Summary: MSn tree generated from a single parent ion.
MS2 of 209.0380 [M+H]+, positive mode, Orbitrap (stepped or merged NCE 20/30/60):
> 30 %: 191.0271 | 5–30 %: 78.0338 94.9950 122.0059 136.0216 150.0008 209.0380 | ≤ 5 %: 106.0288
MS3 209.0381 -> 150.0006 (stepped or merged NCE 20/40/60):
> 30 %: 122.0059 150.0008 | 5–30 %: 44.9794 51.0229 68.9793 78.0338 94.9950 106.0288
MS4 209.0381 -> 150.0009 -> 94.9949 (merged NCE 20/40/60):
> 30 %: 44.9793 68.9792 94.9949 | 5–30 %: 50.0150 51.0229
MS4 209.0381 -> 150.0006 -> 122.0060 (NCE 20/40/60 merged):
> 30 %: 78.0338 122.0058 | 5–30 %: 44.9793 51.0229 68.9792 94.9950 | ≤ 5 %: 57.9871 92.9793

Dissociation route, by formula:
C9H9N2O2S+ -(C2H5NO)-> C7H4NOS+ -(C2HNO)-> C5H3S+
C9H9N2O2S+ -(C2H5NO)-> C7H4NOS+ -(CO)-> C6H4NS+
formula	C9H8N2O2S
smiles	Cc1nc(-c2c[nH]cc2C(=O)O)cs1
name	4-(2-methyl-1,3-thiazol-4-yl)-1H-pyrrole-3-carboxylic acid
